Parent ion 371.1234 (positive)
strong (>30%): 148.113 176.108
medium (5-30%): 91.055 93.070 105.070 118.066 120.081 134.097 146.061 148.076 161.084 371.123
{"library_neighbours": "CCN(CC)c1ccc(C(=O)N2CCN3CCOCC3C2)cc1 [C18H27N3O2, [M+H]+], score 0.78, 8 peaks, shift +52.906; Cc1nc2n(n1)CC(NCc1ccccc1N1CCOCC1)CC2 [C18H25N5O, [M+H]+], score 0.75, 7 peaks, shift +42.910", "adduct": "[M+H]+", "neutral_mass": "370.1151", "candidate_formulas": "C20H19FN2O2S (+2.7 ppm), C12H18N8O4S (-2.8 ppm), C11H19FN4O9 (+6.8 ppm); 123 CHNOPSFCl formulas within 10 ppm", "formula": "C20H19FN2O2S", "smiles": "CCN(C(=O)Cn1c(-c2ccccc2F)csc1=O)c1ccccc1C", "name": "N-ethyl-2-[4-(2-fluorophenyl)-2-oxo-2,3-dihydro-1,3-thiazol-3-yl]-N-(2-methylphenyl)acetamide", "instrument": "Bruker timsTOF Pro 2", "collision_energy": "stepped 20/40/60 eV", "ccs": "186.3"}
